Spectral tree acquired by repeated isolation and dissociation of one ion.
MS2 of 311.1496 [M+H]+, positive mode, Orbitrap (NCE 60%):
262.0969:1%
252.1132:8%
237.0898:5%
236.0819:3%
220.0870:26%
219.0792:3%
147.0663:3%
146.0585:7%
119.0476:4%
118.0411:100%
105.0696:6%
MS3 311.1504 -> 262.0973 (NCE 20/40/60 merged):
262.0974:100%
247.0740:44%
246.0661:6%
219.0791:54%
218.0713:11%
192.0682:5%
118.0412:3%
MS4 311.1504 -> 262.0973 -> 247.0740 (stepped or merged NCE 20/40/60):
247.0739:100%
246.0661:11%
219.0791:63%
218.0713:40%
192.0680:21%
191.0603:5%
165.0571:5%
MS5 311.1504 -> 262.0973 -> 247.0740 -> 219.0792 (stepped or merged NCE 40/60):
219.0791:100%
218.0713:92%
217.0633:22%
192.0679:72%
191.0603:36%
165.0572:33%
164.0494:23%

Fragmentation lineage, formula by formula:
C17H19N4O2+ -(CH7NO)-> C16H12N3O+ -(CH3)-> C15H9N3O+ -(CO)-> C14H9N3+
FORMULA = C17H18N4O2
SMILES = COc1ccccc1C(CNc1ncnc2cnccc12)OC
